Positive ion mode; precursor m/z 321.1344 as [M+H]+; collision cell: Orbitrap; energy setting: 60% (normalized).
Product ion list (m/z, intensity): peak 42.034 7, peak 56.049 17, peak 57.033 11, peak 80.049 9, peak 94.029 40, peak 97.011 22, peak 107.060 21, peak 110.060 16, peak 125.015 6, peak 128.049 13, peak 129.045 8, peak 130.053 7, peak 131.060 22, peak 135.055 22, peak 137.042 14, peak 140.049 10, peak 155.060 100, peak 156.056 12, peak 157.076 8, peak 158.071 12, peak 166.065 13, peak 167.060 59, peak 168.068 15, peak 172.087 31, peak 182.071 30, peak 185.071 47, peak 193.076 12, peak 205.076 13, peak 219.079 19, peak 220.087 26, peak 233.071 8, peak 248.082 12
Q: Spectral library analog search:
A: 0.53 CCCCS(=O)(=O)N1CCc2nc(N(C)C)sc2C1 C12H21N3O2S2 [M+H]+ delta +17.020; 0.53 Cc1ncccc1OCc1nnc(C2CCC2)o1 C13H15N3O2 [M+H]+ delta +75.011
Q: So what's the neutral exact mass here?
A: 320.1273
Q: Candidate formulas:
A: C14H21FO7 (0.0 ppm), C18H16N4O2 (-0.6 ppm), C8H22F2N6OS2 (+2.1 ppm), C15H25FO2S2 (-2.7 ppm); 27 CHNOPSFCl formulas within 5 ppm
Q: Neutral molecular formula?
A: C18H16N4O2
Q: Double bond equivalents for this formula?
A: 13
